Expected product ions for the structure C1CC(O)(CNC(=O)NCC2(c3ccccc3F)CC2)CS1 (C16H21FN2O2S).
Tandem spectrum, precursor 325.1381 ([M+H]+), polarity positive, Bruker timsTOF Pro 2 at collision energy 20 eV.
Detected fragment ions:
strong (>30%): 99.0264 [C5H7S+] 116.0532 [C5H10NS+] 134.0640 [C5H12NOS+] 307.1279 [C16H20FN2OS+]
medium (5-30%): 149.0770 [C10H10F+] 159.0589 [C6H11N2OS+] 166.1032 [C10H13FN+] 221.1086 [C12H14FN2O+] 325.1385 [C16H22FN2O2S+]
Collision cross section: 172.7
